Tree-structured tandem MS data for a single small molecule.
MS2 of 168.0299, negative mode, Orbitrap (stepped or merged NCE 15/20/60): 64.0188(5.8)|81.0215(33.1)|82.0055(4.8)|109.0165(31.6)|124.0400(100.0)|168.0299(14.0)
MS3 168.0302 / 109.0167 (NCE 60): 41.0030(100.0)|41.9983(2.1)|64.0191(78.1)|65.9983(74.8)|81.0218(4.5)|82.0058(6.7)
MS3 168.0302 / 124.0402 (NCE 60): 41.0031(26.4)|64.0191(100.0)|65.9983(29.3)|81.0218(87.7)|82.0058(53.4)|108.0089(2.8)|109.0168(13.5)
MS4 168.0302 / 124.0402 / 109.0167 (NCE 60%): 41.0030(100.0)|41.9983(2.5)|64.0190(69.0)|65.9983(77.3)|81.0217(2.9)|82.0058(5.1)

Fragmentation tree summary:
C7H6NO4-, minus C2H3O2 gives C5H3NO2-
C7H6NO4-, minus CO2 gives C6H6NO2-, minus CH3 gives C5H3NO2-
Precursor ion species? [M-H]-. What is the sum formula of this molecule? C7H7NO4. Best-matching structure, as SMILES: COc1cc[nH]c(=O)c1C(=O)O.
